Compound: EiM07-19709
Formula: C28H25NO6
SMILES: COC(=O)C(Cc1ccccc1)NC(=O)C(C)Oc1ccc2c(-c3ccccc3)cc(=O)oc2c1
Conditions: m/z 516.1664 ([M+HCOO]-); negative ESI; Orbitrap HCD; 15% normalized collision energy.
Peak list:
strong (>30%): 237.0549 470.1613
medium (5-30%): 44.9976 347.0799
weak (<5%): 75.0080 394.1453
